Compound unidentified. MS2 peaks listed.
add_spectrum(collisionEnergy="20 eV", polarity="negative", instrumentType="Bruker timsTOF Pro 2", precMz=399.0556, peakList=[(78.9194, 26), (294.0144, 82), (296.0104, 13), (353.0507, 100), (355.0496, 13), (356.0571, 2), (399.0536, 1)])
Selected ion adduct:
[M+HCOO]-
Empirical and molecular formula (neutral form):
C15H19BrN2O3
Structure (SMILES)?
NC(=O)CC1(O)CCCN(C(=O)Cc2ccccc2Br)C1
